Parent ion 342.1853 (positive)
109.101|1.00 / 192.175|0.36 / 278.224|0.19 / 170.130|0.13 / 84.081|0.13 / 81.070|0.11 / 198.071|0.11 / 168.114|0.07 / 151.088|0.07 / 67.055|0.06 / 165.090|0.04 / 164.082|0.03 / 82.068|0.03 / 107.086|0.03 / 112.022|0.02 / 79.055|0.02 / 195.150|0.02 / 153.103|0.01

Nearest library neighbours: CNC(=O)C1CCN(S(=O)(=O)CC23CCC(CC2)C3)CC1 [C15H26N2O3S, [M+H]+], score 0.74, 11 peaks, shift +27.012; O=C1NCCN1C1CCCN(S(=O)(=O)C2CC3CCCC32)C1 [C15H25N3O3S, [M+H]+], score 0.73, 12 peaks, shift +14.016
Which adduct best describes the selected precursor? [M+H]+
Mass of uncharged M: 341.1773
State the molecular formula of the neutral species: C16H27N3O3S
Main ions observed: 170.130 C8H16N3O+; 109.101 C8H13+; 84.081 C5H10N+
Do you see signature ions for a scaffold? 84.081 = tetrahydropyridinium (piperidine type)
Inferred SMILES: O=C1NCCN1C1CCCN(S(=O)(=O)CC23CCC(CC2)C3)C1
Which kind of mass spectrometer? Bruker timsTOF Pro 2
CE: 40 eV
Collision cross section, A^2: 180.1
